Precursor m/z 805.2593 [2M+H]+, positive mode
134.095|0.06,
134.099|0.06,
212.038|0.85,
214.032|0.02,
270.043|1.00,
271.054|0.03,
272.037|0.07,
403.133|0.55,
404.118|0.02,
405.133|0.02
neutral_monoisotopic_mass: 402.1249
What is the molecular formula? C20H22N2O5S
For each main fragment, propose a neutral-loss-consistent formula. 272.037 C14H10NO3S+; 270.043 C11H12NO5S+; 212.038 C9H10NO3S+; 134.095 C9H12N+
Any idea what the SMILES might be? CCNS(=O)(=O)c1ccc(C(=O)OCC(=O)N2CCCc3ccccc32)cc1
Instrument: Bruker timsTOF Pro 2
Collision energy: 40 eV
CCS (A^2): 277.2
